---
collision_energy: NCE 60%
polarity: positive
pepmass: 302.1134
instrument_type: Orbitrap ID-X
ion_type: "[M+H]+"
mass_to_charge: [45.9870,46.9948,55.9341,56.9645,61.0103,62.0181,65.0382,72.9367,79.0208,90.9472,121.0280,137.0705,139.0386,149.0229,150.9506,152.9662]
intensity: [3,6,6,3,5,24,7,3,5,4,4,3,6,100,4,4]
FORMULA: C15H15N3O4
SMILES: c12cc(C(=O)NCCCn3ncccc3=O)ccc1OCO2
